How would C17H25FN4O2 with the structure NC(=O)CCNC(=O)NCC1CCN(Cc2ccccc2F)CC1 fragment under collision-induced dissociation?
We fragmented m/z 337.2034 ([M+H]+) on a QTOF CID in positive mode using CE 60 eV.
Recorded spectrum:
109.0451 100
83.0294 9
72.0444 6
CCS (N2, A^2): 176.6
